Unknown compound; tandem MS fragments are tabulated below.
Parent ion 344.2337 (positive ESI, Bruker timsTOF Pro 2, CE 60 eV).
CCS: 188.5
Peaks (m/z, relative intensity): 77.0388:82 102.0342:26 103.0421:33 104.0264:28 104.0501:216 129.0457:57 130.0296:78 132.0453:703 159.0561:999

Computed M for [M+H]+: 344.2337 - 1.0073 = 343.2264
Formula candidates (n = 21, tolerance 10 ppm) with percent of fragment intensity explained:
C20H29N3O2 +1.3 ppm, 100%
C15H30ClN7 +3.8 ppm, 85%
C16H25N9 +9.1 ppm, 19%
Note: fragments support C20H29N3O2 best. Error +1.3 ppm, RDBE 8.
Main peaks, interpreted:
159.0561 C9H7N2O+, loss of C11H23NO
130.0296 C8H4NO+, loss of C12H26N2O
129.0457 C8H5N2+, loss of C12H25NO2
77.0388 C6H5+, loss of C14H25N3O2; phenyl
Substructure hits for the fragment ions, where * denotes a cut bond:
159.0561 *Cn1ncc2ccccc2c1=O
With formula C20H29N3O2, the structure that explains the spectrum is CC(C)CCC(NC(=O)Cn1ncc2ccccc2c1=O)C(C)(C)C.
